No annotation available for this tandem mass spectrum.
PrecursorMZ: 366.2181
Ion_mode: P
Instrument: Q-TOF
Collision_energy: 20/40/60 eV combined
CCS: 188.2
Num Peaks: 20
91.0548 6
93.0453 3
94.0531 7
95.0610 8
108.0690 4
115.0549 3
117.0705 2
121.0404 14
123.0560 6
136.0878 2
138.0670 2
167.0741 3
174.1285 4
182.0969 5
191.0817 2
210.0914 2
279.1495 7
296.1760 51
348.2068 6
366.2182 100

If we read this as [M+H]+, the neutral should be 366.2181 - 1.0073 = 365.2108 Da.
10 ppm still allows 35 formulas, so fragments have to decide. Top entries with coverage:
C15H27N9S -0.5 ppm, 84%
C22H27N3O2 +1.4 ppm, 100%
C17H27F4N3O +4.9 ppm, 77%
C15H24FN9O +5.6 ppm, 100%
C18H23N9 +8.7 ppm, 86%
Fragment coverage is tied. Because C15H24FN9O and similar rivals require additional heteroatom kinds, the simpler C22H27N3O2 is chosen (+1.4 ppm; RDBE 11).
Fragment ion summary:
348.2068 C22H26N3O+, loss of water (H2O)
296.1760 C18H22N3O+, loss of C4H6O
279.1495 C18H19N2O+, loss of C4H9NO
182.0969 C13H12N+, loss of C9H16N2O2
123.0560 C6H7N2O+, loss of C16H21NO
121.0404 C6H5N2O+, loss of C16H23NO
95.0610 C5H7N2+, loss of C17H21NO2
94.0531 C5H6N2+, loss of C17H22NO2
91.0548 C7H7+, loss of C15H21N3O2; benzyl/tropylium
Putative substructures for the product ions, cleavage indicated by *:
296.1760 *Nc1cc(C(=O)N2CCCC2CCc2ccccc2)ccn1
279.1495 *c1cc(C(=O)N2CCCC2CCc2ccccc2)ccn1
95.0610 *Nc1cc(*)ccn1
94.0531 *Nc1cc(*)ccn1
All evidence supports C22H27N3O2 with the connectivity c1(NC(=O)C(C)C)cc(C(=O)N2CCCC2CCc2ccccc2)ccn1.
